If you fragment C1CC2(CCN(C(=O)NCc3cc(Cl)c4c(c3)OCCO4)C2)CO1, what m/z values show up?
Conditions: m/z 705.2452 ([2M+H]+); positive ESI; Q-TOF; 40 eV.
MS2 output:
353.127	999
154.086	240
183.113	165
183.021	99
